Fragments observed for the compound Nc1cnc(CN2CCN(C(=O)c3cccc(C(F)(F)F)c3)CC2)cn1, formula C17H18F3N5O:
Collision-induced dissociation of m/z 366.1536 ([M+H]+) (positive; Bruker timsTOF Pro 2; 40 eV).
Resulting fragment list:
> 30 % | 108.0560
5–30 % | 81.0449, 173.0216
≤ 5 % | 216.0630, 259.1058
CCS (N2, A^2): 190.2
